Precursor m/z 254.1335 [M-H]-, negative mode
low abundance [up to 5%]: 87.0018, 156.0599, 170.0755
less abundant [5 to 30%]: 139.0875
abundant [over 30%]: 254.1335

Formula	C12H21N3OS
Fragments	156.0599 C6H10N3S-
Groups	alcohol
Smiles	CC(C)(C)c1nsc(NCC2(O)CCCC2)n1
Instrument	Orbitrap ID-X
Collision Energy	20% (normalized)
